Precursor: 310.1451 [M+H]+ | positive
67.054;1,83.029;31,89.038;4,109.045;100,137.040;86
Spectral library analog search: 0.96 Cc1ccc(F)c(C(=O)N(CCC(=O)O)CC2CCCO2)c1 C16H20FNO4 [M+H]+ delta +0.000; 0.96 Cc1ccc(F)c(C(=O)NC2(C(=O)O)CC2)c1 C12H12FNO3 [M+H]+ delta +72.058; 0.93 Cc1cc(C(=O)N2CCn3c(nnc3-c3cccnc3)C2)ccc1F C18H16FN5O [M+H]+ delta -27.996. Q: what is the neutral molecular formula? C16H20FNO4. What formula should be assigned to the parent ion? C16H21FNO4+. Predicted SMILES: Cc1ccc(F)c(C(=O)N(CCC(=O)O)C2CCOCC2)c1. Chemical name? 3-[1-(2-fluoro-5-methylphenyl)-N-(oxan-4-yl)formamido]propanoic acid. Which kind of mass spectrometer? Bruker timsTOF Pro 2. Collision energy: 60 eV. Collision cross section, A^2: 167.7.
